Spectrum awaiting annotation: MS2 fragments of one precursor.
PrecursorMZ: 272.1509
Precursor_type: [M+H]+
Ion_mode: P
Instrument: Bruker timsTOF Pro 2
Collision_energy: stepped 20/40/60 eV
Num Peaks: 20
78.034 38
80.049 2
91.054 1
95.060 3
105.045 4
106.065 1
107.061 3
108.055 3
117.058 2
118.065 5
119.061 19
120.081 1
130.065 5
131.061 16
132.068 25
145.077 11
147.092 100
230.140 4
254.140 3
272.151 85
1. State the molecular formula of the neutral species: C14H17N5O
2. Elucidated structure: CC(=O)Nc1ccn(C2CCN(c3ccccn3)C2)n1
